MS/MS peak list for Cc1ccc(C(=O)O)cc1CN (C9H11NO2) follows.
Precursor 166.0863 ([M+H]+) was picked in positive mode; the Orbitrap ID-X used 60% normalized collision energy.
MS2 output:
mass/charge  I(rel)  assignment
43.0177  82
51.0227  96
53.0383  95
77.0382  303  C6H5+
78.0461  60  C6H6+
79.0539  209  C6H7+
91.0538  480  C7H7+
93.0695  79  C7H9+
95.0488  999  C6H7O+
103.0538  426  C8H7+
121.0644  651  C8H9O+
